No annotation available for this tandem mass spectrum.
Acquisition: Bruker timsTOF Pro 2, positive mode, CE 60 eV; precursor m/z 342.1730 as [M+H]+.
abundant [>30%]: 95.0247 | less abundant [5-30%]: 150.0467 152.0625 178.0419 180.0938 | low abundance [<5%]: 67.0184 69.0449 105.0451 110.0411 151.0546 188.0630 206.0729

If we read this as [M+H]+, the neutral should be 342.1730 - 1.0073 = 341.1657 Da.
formula_candidates=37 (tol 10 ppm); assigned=C18H20FN5O; error=+1.6 ppm; rdbe=11
Given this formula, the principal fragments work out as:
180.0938 C9H11FN3+, loss of C9H10N2O
178.0419 C8H5FN3O+, loss of C10H16N2
152.0625 C7H7FN3+, loss of C11H14N2O
150.0467 C7H5FN3+, loss of C11H16N2O
95.0247 C4H3N2O+, loss of C14H18FN3
The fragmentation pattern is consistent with C1CCCC1n1nccc1C(=O)Nc1nc2ccc(F)cc2n1CC, formula C18H20FN5O.
